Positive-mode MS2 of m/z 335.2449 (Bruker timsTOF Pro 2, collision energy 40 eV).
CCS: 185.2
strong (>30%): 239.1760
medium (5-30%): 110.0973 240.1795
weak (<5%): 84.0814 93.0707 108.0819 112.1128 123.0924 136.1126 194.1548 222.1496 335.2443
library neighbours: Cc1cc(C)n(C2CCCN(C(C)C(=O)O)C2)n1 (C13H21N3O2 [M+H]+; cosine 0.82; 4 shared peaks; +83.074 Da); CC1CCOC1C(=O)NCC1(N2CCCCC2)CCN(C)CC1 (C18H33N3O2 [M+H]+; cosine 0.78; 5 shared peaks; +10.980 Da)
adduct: [M+H]+
neutral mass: 334.2369
formula: C18H30N4O2
fragments: 239.1760 C13H23N2O2+, 222.1496 C13H20NO2+, 136.1126 C9H14N+, 110.0973 C7H12N+
groups: amide; tertiary amine; piperidine; pyrazole
smiles: NC(=O)C1CCOC1CC1CCN(CCn2nc(C)cc2C)CC1
